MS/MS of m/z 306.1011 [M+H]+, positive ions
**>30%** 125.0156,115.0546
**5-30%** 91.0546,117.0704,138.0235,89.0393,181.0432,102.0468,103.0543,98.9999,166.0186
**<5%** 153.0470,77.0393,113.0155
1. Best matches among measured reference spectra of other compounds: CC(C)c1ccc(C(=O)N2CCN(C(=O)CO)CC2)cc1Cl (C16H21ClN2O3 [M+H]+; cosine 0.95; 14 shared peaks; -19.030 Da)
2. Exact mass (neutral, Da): 305.0931
3. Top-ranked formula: C15H16ClN3O2
4. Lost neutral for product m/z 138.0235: C7H10N3O2
5. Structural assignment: Cc1cc(NC(=O)c2ccc(C(C)C)c(Cl)c2)nc(=O)[nH]1
6. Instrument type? Bruker timsTOF Pro 2
7. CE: 60 eV
8. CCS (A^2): 178.1
